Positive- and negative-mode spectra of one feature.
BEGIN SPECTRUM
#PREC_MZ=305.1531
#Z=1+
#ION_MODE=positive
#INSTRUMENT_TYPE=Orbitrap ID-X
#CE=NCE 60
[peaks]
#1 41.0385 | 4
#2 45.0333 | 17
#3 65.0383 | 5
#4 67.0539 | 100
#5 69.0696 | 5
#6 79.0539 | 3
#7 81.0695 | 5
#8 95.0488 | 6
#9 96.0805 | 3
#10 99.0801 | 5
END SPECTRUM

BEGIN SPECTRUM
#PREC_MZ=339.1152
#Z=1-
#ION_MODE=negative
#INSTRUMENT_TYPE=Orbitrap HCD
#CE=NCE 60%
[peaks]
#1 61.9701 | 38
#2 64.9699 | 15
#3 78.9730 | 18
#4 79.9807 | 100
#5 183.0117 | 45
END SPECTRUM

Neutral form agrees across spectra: 304.1458 from 305.1531 as [M+H]+, 304.1458 from 339.1152 as [M+Cl]-.
FORMULA: C13H24N2O4S
FRAGMENTS: from the [M+Cl]- precursor, 79.9807 H2NO2S-; 78.9730 HNO2S-; 64.9699 HO2S-; 61.9701 NOS-
SMILES: C1C(CS(N)(=O)=O)C(C)CN1C(=O)C1(COC)CCC1
